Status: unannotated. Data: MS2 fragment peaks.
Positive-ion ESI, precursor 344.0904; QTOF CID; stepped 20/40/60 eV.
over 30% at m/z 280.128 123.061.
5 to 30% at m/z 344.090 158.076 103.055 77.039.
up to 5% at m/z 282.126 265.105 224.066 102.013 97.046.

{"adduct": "[M+H]+", "precursor_ion": "C14H19FN3O2S2+", "diagnostic_ions": "77.039 = phenyl", "formula": "C14H18FN3O2S2", "smiles": "Cc1ccc(CS(=O)(=O)Nc2nnc(C(C)(C)C)s2)cc1F", "name": "N-(5-tert-butyl-1,3,4-thiadiazol-2-yl)-1-(3-fluoro-4-methylphenyl)methanesulfonamide"}
